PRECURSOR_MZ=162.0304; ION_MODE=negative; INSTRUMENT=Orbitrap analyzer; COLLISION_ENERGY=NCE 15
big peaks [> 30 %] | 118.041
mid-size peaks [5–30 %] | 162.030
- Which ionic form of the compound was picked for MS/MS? [M-H]-
- How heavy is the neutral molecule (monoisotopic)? 163.0382
- Which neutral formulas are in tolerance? C7H5N3O2 (-3.1 ppm)
- Provide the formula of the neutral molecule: C7H5N3O2
- Give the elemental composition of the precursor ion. C7H4N3O2-
- For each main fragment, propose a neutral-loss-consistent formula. 118.041 C6H4N3-
- Name: 7H-PYRROLO[2,3-D]PYRIMIDINE-4-CARBOXYLIC ACID
- In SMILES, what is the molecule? O=C(O)c1ncnc2[nH]ccc12
